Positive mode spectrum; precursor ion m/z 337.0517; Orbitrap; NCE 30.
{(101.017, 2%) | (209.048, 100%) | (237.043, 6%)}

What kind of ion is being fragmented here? [M+H]+. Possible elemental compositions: C14H12F4O3S (+0.3 ppm), C14H13ClN4O2S (-1.0 ppm), C11H16N2O6S2 (-1.7 ppm), C10H11F2N4O5P (+2.7 ppm), C9H16ClF2N2O5P (-2.7 ppm); 61 CHNOPSFCl formulas within 5 ppm. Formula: C14H13ClN4O2S. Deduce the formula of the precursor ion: C14H14ClN4O2S+. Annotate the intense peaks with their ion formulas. 237.043 C11H10ClN2O2+; 209.048 C10H10ClN2O+. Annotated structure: O=C(CN1CCN(c2cccc(Cl)c2)C1=O)Nc1nccs1.
